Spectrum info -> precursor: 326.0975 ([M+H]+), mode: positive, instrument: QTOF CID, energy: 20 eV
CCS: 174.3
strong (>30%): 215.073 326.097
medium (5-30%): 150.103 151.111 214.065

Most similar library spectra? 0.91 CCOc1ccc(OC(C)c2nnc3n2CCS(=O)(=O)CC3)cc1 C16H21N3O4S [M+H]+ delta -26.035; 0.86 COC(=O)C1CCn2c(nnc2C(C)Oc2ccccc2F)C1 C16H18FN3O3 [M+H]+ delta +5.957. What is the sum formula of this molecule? C14H16FN3O3S. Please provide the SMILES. CC(Oc1ccc(F)cc1)c1nnc2n1CCS(=O)(=O)CC2. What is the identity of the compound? 3-[1-(4-fluorophenoxy)ethyl]-5H,6H,8H,9H-7lambda6-[1,2,4]triazolo[4,3-d][1,4]thiazepine-7,7-dione.
